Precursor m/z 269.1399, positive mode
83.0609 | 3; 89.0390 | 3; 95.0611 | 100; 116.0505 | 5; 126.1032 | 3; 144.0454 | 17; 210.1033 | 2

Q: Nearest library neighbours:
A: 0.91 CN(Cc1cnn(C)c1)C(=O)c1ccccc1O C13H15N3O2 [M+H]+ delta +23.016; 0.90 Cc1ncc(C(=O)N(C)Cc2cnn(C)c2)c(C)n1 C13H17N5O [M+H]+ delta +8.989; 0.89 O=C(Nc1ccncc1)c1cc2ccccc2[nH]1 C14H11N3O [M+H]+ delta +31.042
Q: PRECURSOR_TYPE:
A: [M+H]+
Q: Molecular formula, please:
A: C15H16N4O
Q: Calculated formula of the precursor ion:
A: C15H17N4O+
Q: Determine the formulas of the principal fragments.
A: 144.0454 C9H6NO+, 126.1032 C6H12N3+, 116.0505 C8H6N+, 95.0611 C5H7N2+, 83.0609 C4H7N2+
Q: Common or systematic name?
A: N-methyl-N-[(1-methyl-1H-imidazol-2-yl)methyl]-1H-indole-2-carboxamide
Q: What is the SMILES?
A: CN(Cc1nccn1C)C(=O)c1cc2ccccc2[nH]1
Q: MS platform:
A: Bruker timsTOF Pro 2
Q: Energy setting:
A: 40 eV
Q: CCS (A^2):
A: 165.2
